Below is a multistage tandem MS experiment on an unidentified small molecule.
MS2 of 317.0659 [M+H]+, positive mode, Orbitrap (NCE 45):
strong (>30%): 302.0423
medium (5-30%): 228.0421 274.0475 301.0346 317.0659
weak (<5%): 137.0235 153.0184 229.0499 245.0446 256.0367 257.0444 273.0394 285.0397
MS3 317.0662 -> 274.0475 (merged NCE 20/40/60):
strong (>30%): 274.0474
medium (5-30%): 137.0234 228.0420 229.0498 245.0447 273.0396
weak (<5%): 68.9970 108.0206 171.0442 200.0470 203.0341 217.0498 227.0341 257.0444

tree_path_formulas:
C16H13O7+ -(C2H3O)-> C14H10O6+
Formula	C16H12O7
Class	Phenylpropanoids and polyketides > Flavonoids > O-methylated flavonoids
Smiles	COc1c(-c2ccc(O)c(O)c2)oc2cc(O)cc(O)c2c1=O
Name	3-O-Methylquercetin
